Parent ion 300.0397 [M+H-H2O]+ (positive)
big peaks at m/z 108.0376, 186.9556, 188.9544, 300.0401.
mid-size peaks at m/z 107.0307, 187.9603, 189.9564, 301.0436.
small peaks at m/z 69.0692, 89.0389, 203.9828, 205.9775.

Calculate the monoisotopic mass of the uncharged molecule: 317.0427. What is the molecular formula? C13H17BrFNO2. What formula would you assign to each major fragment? 186.9556 C7H5BrF+; 108.0376 C7H5F+; 107.0307 C7H4F+. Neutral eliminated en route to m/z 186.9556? C6H11NO. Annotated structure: c1cc(F)cc(CNC(=O)CC(O)C(C)C)c1Br. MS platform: Bruker timsTOF Pro 2. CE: stepped 20/40/60 eV. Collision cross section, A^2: 156.7.
